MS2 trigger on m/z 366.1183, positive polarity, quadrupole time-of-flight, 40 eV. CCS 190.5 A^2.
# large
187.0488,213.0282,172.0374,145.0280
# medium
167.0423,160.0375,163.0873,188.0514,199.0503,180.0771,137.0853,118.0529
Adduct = [M+H]+
Formula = C16H14F3N5O2
Smiles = CC1(Cn2cc(-c3nc(-c4cccc(C(F)(F)F)c4)no3)nn2)COC1
